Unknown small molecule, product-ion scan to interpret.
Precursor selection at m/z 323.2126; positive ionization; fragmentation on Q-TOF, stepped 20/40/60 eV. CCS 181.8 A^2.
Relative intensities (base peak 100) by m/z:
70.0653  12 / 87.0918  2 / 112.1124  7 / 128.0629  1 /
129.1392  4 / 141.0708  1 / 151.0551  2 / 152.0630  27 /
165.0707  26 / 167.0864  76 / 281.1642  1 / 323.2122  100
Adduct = [M+H]+
Formula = C21H26N2O
Name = 2,2-diphenyl-N-[1-(propan-2-yl)pyrrolidin-3-yl]acetamide
Smiles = CC(C)N1CCC(NC(=O)C(c2ccccc2)c2ccccc2)C1
